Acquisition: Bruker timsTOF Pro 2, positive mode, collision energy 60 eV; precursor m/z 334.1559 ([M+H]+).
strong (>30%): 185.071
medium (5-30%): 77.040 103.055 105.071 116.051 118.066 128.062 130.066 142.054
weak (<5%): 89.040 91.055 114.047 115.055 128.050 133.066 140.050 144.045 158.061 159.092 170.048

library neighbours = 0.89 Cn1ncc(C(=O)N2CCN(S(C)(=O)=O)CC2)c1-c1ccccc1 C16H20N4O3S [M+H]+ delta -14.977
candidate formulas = C13H19N9S (+0.6 ppm), C20H19N3O2 (+2.7 ppm), C10H17F2N9O2 (+3.9 ppm), C17H20F5N (-8.9 ppm), C12H26F2NO5P (-9.1 ppm); 48 CHNOPSFCl formulas within 10 ppm
formula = C20H19N3O2
rdbe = 13
smiles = Cn1ncc(C(=O)NC2c3ccccc3CC2O)c1-c1ccccc1
